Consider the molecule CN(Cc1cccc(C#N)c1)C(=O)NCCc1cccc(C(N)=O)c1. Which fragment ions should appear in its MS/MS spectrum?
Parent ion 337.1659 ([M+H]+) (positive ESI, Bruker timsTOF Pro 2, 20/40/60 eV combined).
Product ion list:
# major, > 30 %
116.0498 145.0766 320.1394
# moderate, 5–30 %
77.0386 89.0386 91.0544 103.0545 118.0654 131.0497 146.0606 147.0921 174.0558
CCS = 172.1
